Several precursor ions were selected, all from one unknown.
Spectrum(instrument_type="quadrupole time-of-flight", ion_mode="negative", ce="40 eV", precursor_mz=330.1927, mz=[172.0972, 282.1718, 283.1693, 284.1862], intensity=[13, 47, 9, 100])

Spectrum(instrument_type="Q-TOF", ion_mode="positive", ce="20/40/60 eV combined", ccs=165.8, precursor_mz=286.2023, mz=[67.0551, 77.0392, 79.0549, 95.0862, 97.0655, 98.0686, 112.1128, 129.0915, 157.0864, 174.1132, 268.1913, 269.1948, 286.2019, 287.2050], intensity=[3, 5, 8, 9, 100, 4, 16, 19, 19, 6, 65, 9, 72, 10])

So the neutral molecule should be 285.1945 from 330.1927 as [M+HCOO]-; 285.1950 from 286.2023 as [M+H]+.
Formula: C15H27NO4
Fragments: from the [M+HCOO]- precursor, 284.1862 C15H26NO4-; 172.0972 C8H14NO3-
Smiles: C1CC(COC)(C(=O)NC2CCCCCC2O)CCO1
